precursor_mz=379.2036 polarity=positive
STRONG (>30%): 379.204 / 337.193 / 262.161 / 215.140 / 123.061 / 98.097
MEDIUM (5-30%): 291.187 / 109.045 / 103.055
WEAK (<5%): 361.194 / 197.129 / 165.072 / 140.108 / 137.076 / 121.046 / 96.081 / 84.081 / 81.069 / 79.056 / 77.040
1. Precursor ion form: [M+H]+
2. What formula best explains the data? C20H27FN2O4
3. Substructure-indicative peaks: 109.045 = fluorobenzyl
4. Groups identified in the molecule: carboxylic acid, amide, benzene ring, aryl fluoride
5. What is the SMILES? C1CC(N(CC(=O)O)C(C)=O)CCN(C(=O)CC(C)c2ccccc2F)C1
6. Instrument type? Bruker timsTOF Pro 2
7. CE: stepped 20/40/60 eV
8. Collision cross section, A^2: 186.4
